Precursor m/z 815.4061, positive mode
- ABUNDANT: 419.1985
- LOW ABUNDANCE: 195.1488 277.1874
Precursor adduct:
[2M+Na]+
Mass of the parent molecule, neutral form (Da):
396.2083
Proposed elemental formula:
C20H32N2O4S
Fragment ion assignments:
195.1488 C11H19N2O+
Structure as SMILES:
CC(C)CC(CNC(=O)C1(S(=O)(=O)c2ccccc2)CCOCC1)N(C)C
Name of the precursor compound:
4-(benzenesulfonyl)-N-[2-(dimethylamino)-4-methylpentyl]oxane-4-carboxamide
Instrument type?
Bruker timsTOF Pro 2
Energy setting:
stepped 20/40/60 eV
CCS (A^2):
284.5
